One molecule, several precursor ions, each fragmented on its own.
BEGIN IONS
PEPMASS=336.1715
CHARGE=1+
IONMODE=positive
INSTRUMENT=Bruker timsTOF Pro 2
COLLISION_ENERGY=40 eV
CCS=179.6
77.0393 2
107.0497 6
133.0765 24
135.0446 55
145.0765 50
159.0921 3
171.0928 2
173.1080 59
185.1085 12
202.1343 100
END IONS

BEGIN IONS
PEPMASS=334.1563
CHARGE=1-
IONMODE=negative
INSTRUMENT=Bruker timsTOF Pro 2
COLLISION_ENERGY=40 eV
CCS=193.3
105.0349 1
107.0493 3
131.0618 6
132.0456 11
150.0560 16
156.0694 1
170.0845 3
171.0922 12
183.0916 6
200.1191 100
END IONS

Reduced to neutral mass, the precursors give 335.1642 from 336.1715 as [M+H]+, 335.1636 from 334.1563 as [M-H]-.
Give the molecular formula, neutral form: C20H21N3O2
Give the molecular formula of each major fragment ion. from the [M-H]- precursor, 200.1191 C12H14N3-; 183.0916 C12H11N2-; 171.0922 C11H11N2-; 150.0560 C8H8NO2-; 132.0456 C8H6NO-
Structure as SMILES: Cc1ccc(O)c(C(=O)N2CCCC(c3nc4ccccc4[nH]3)C2)c1
